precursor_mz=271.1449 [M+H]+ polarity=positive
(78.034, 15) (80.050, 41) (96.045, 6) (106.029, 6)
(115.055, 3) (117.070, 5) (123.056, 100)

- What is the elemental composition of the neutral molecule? C16H18N2O2
- Elemental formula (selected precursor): C16H19N2O2+
- Rings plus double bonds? 9
- Candidate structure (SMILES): COCC(C)(NC(=O)c1cccnc1)c1ccccc1
- Which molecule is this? N-(1-methoxy-2-phenylpropan-2-yl)pyridine-3-carboxamide
- Instrument: Bruker timsTOF Pro 2
- Energy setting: 40 eV
- Collision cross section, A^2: 171.2
